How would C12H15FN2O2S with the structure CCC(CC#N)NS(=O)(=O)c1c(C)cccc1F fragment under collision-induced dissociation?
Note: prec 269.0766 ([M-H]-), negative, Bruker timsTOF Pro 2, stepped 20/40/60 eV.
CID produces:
77.9658; 3 NO2S-
89.0397; 2 C7H5-
109.0460; 7 C7H6F-
144.0814; 5
173.0072; 2 C7H6FO2S-
188.0188; 23 C7H7FNO2S-
208.0446; 18 C10H10NO2S-
228.0504; 100 C10H11FNO2S-
269.0775; 26 C12H14FN2O2S-
Ion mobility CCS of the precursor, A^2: 157.0
